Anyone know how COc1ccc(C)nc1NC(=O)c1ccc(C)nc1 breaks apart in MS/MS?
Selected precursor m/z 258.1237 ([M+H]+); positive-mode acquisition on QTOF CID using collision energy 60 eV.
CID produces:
(65.0387;25)|(92.0498;100) <C6H6N+>|(94.0651;5) <C6H8N+>|(120.0447;6) <C7H6NO+>
CCS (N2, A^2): 157.8
